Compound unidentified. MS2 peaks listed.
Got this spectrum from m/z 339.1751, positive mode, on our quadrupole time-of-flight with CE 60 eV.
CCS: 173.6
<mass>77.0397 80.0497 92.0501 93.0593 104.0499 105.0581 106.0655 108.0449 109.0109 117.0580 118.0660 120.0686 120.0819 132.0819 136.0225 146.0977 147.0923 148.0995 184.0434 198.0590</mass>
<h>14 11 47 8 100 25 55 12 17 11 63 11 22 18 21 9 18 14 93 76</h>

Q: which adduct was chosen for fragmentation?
[M+H]+
Monoisotopic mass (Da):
338.1664
The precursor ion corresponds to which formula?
C17H27N2O3S+
Assigned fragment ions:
198.0590 C9H12NO2S+, 184.0434 C8H10NO2S+, 120.0819 C8H10N+, 118.0660 C8H8N+, 106.0655 C7H8N+, 105.0581 C7H7N+, 104.0499 C7H6N+, 92.0501 C6H6N+
Peak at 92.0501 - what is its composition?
C6H6N+
Going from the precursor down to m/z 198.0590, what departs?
C8H15NO
Formula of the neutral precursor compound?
C17H26N2O3S
Double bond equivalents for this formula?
6
What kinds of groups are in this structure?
amide, aniline nitrogen, benzene ring
Q: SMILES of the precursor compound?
CC(C)(C)C(=O)N1CCCN(c2ccccc2S(C)(=O)=O)CC1
